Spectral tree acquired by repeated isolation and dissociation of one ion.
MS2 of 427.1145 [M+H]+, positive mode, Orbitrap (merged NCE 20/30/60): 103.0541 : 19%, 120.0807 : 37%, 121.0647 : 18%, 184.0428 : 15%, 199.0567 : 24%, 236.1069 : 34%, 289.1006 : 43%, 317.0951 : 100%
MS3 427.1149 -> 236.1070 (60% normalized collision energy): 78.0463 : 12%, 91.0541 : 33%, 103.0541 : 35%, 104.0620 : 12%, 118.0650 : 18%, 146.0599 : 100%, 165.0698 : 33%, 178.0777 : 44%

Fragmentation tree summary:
C22H23N2O3S2+ -(C6H9NO2S2)-> C16H14NO+
Question: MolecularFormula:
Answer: C22H22N2O3S2
Question: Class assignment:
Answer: Benzene and substituted derivatives / Benzenesulfonamides
Question: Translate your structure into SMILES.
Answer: NS(=O)(=O)c1ccc(CCNC(=O)C(Sc2ccccc2)c2ccccc2)cc1
